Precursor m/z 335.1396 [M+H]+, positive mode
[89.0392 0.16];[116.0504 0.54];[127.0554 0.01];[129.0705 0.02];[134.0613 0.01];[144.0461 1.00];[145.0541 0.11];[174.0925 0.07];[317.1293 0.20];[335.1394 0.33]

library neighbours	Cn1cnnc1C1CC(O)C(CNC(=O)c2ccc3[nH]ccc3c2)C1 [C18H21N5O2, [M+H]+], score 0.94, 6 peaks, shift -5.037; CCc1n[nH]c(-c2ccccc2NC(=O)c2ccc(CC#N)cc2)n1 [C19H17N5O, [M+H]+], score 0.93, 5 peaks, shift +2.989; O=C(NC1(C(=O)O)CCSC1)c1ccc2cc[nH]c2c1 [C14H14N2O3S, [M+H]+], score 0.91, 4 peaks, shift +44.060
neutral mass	334.1317
candidate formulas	C20H18N2O3 (+1.7 ppm), C15H24F2N2S2 (-7.7 ppm), C13H23N2O6P (+8.8 ppm), C11H25F2N2O3PS (+9.5 ppm), C16H14N8O (+9.8 ppm); 64 CHNOPSFCl formulas within 10 ppm
formula	C20H18N2O3
fragments	317.1293 C20H17N2O2+, 144.0461 C9H6NO+, 116.0504 C8H6N+
smiles	N#CCc1cccc(C(=O)N2CC(C(=O)O)C(c3ccccc3)C2)c1
instrument	Bruker timsTOF Pro 2
collision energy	stepped 20/40/60 eV
ccs	181.9
